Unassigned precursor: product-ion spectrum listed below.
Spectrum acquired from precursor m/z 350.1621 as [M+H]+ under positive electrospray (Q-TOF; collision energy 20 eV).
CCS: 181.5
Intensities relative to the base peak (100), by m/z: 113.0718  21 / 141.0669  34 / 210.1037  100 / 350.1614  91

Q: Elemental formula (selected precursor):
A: C19H20N5O2+
Q: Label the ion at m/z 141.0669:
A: C6H9N2O2+
Q: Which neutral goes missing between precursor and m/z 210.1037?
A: C6H8N2O2
Q: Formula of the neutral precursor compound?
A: C19H19N5O2
Q: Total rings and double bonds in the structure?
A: 13
Q: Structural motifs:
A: amide, urea, benzene ring, imidazole
Q: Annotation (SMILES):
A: O=C(CN1CCCNC1=O)Nc1cccc(-c2nc3ccccc3[nH]2)c1
